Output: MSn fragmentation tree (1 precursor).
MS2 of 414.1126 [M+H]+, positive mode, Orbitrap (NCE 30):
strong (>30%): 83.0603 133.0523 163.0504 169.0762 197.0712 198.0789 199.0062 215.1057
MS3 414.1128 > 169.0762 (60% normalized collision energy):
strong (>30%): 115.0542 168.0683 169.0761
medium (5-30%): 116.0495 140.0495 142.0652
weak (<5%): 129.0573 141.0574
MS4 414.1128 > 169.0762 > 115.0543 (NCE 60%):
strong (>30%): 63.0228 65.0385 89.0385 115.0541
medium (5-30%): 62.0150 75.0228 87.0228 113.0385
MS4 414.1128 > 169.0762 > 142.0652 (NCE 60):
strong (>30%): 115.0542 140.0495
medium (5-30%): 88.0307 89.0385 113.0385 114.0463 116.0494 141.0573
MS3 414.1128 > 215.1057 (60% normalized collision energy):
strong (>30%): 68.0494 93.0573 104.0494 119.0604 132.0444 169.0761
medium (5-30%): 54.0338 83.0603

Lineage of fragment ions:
C20H20N3O5S+ -(C9H11NO5S)-> C11H9N2+ -(C2H2N2)-> C9H7+
C20H20N3O5S+ -(C9H11NO5S)-> C11H9N2+ -(CHN)-> C10H8N+
{"formula": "C20H19N3O5S", "smiles": "COC(=O)c1ccc(S(=O)(=O)Nc2ccccc2Cc2nc(C3CC3)no2)cc1"}
